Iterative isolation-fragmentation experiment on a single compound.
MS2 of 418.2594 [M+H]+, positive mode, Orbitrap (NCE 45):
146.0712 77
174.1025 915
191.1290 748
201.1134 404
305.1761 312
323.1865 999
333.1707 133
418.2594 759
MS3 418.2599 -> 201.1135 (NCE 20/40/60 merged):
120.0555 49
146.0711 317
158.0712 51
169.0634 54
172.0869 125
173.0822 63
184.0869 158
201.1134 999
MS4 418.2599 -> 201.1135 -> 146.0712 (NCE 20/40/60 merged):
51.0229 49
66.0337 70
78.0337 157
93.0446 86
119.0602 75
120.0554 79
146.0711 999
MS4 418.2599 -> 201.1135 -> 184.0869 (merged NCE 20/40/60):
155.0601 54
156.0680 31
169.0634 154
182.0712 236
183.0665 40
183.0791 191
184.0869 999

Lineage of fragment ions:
C25H32N5O+ -(C14H19NO)-> C11H13N4+ -(C3H5N)-> C8H8N3+
C25H32N5O+ -(C14H19NO)-> C11H13N4+ -(H3N)-> C11H10N3+
Give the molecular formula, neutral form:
C25H31N5O
Which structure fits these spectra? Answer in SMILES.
O=C(CCc1ccccc1)N1CCCC2(C1)Nc1cccnc1N=C2NC1CCCC1
